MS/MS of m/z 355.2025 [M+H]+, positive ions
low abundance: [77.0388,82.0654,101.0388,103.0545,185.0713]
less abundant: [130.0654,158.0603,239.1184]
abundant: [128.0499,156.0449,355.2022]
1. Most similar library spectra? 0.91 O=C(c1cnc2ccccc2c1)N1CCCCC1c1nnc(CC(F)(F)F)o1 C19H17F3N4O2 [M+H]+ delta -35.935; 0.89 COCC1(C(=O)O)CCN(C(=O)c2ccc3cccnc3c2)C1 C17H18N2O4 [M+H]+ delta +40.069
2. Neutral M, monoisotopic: 354.1943
3. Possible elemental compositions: C21H26N2O3 (+2.5 ppm), C19H23FN6 (-4.5 ppm), C13H31ClN6OS (-4.6 ppm), C17H30F3O2P (+4.7 ppm), C16H24F2N6O (-7.7 ppm); 43 CHNOPSFCl formulas within 10 ppm
4. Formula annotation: C21H26N2O3
5. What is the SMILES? C1CC(OCC2CCCCO2)CCN1C(=O)c1cnc2ccccc2c1
6. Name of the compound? 3-{4-[(oxan-2-yl)methoxy]piperidine-1-carbonyl}quinoline
7. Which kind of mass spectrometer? Bruker timsTOF Pro 2
8. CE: 20/40/60 eV combined
9. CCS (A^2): 185.3
